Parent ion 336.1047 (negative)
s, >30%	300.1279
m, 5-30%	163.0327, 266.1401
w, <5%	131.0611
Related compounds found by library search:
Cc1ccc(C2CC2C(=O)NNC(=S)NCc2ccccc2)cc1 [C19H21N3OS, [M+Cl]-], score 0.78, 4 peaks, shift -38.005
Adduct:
[M+Cl]-
Candidate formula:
C15H19N5S
Identify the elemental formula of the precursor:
C15H19ClN5S-
Assigned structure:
Cc1ccc(NC(=S)NN(C)c2nc(C)cnc2C)cc1
MS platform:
Orbitrap ID-X
Collision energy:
NCE 20%
